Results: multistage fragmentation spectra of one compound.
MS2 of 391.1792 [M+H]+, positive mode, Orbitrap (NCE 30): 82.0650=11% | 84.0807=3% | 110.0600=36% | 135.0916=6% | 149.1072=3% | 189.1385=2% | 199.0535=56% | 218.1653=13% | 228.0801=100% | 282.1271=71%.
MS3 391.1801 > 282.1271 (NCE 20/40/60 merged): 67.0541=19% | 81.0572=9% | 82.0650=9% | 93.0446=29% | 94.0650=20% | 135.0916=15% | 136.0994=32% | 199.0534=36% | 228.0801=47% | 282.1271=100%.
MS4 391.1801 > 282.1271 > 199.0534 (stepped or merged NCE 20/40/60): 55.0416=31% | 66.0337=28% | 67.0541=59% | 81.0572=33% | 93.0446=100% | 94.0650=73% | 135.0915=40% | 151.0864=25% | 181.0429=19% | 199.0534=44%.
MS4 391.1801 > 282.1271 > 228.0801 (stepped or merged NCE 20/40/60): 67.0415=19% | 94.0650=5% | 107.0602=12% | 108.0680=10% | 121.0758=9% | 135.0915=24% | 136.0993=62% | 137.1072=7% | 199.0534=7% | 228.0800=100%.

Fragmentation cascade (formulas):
C19H27N4O3S+ -(C6H7NO)-> C13H20N3O2S+ -(C5H9N)-> C8H11N2O2S+
C19H27N4O3S+ -(C6H7NO)-> C13H20N3O2S+ -(C4H6)-> C9H14N3O2S+
formula: C19H26N4O3S
smiles: Cc1cccnc1OC1CCN(S(=O)(=O)c2c3c(nn2C)CCCC3)CC1
